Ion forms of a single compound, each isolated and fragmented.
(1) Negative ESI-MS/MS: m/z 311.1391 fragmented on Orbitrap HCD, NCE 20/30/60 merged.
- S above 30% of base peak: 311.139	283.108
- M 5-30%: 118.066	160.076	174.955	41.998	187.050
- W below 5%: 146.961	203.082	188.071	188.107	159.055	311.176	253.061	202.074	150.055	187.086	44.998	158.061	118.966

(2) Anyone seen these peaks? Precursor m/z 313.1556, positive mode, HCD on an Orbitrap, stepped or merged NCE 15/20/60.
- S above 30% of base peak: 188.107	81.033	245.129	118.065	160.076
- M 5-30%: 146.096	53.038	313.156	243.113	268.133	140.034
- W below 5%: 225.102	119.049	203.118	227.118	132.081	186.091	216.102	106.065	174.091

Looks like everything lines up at 312.1464 from 311.1391 as [M-H]-; 312.1483 from 313.1556 as [M+H]+ neutral.
So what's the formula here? C18H20N2O3
Peak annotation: from the [M+H]+ precursor, 245.129 C14H17N2O2+; 188.107 C12H14NO+; 160.076 C10H10NO+; 118.065 C8H8N+; 81.033 C5H5O+
Putative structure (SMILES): o1cccc1CNC(=O)C1(c2ccc(NC(C)=O)cc2)CCC1
Compound: 1-(4-ACETAMIDOPHENYL)-N-[(FURAN-2-YL)METHYL]CYCLOBUTANE-1-CARBOXAMIDE
